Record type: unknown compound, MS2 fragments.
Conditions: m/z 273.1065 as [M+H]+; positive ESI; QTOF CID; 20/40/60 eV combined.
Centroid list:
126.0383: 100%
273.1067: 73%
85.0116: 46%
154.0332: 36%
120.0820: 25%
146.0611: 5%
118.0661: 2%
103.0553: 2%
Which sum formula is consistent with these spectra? C15H16N2OS
What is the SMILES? Cc1nc(CC(=O)N2CCc3ccccc32)c(C)s1
